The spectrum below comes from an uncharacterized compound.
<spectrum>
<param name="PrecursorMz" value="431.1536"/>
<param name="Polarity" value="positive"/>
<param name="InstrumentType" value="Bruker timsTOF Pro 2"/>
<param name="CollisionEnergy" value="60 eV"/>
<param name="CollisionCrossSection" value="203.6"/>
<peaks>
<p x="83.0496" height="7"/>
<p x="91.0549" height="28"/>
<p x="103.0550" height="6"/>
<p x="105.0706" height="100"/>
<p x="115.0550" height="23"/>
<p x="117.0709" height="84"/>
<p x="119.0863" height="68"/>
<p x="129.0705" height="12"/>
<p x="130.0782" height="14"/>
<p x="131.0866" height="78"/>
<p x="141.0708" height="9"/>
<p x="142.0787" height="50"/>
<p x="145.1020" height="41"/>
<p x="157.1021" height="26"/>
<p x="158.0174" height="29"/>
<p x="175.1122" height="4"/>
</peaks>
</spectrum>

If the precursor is [M+H]+, then M = 431.1536 - 1.0073 = 430.1463 Da.
219 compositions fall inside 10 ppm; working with C23H24ClFN2O3 (+0.9 ppm; RDBE 12).
Key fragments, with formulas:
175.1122 C12H15O+, loss of C11H10ClFN2O2
158.0174 C7H6ClFN+, loss of C16H19NO3
130.0782 C10H10+, loss of C13H15ClFN2O3
83.0496 C5H7O+, loss of C18H18ClFN2O2
Fragmentation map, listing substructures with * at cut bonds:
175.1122 *C1(c2ccccc2C)CCOCC1
158.0174 *CN(*)c1ccc(Cl)c(F)c1
83.0496 *C1(*)CCOCC1
The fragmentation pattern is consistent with Fc1cc(N2CCC(NC(=O)C3(c4ccccc4C)CCOCC3)C2=O)ccc1Cl, formula C23H24ClFN2O3.
